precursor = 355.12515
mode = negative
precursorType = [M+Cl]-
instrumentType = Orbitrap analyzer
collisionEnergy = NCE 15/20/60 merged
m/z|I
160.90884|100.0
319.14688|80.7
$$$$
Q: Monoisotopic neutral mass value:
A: 320.1558
Q: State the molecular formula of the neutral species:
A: C17H24N2O2S
Q: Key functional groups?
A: ester; benzene ring; piperidine
Q: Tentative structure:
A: CCOC(=O)C1CCN(C(=S)NCCc2ccccc2)CC1
